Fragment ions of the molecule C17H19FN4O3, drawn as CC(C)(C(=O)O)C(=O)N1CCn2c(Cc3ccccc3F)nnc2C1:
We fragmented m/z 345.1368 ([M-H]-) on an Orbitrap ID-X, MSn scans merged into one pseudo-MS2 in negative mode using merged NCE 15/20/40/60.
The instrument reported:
41.998 8 CNO-
67.030 11
85.066 32
86.061 25 C4H8NO-
112.077 89 C6H10NO-
134.041 10
141.046 5 C9H5N2-
155.049 4 C9H5N3-
156.056 8 C9H6N3-
169.064 8 C10H7N3-
182.072 5 C11H8N3-
209.083 4 C12H9N4-
211.099 17 C12H11N4-
229.089 11 C12H10FN4-
231.105 34 C12H12FN4-
255.125 14 C14H15N4O-
273.116 5 C14H14FN4O-
275.131 13 C14H16FN4O-
281.141 20 C16H17N4O-
301.147 100 C16H18FN4O-
